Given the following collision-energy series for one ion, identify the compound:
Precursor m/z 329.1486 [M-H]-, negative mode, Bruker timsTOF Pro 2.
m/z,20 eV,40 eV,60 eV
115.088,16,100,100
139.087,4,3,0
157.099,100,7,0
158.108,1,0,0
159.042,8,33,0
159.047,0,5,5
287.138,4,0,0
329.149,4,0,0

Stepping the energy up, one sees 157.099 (C7H13N2O2-) lose its lead to 115.088 (C5H11N2O-).
- Peak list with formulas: 159.042 C8H6F3-; 157.099 C7H13N2O2-; 115.088 C5H11N2O-
- Suggest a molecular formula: C16H21F3N2O2
- Elucidated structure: CC(=O)NC(C(=O)NCCc1ccc(C(F)(F)F)cc1)C(C)C
